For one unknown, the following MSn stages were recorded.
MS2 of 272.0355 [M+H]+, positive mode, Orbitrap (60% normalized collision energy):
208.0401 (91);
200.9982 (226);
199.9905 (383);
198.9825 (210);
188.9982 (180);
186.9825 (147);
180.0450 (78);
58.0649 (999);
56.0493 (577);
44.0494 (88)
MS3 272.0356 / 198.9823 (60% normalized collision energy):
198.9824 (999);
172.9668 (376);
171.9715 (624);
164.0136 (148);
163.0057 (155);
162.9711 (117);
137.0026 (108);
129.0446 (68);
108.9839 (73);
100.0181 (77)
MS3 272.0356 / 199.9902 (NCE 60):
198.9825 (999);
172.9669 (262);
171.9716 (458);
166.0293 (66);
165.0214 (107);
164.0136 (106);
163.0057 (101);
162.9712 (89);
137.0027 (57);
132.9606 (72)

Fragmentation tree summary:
C11H12Cl2N3O+, minus C3H7NO gives C8H5Cl2N2+
Chemical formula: C11H11Cl2N3O
In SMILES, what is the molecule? O=C1Nc2cc(Cl)c(Cl)cc2N2CCNCC12
Compound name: (Rac)-WAY-161503
